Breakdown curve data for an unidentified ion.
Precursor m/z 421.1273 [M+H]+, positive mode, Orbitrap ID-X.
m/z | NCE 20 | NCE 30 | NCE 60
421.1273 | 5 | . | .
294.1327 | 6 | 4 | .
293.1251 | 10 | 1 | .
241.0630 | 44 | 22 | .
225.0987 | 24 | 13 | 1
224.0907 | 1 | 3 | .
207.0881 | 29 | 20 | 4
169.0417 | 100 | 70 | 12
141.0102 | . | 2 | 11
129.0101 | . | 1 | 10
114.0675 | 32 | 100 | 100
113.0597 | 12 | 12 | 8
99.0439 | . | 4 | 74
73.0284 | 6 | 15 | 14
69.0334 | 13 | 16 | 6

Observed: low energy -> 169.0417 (C9H10ClO+) base peak; high energy -> 114.0675 (C6H10O2+) base peak.
Which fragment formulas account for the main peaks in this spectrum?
241.0630 C12H14ClO3+; 225.0987 C9H13N4O3+; 207.0881 C9H11N4O2+; 169.0417 C9H10ClO+; 114.0675 C6H10O2+; 113.0597 C6H9O2+; 99.0439 C5H7O2+; 73.0284 C3H5O2+
Give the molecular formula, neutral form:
C19H21ClN4O5
Structural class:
Organoheterocyclic compounds > Imidazopyrimidines > Purines and purine derivatives
What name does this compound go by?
Etofylline clofibrate
Candidate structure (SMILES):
Cn1c(=O)c2c(ncn2CCOC(=O)C(C)(C)Oc2ccc(Cl)cc2)n(C)c1=O
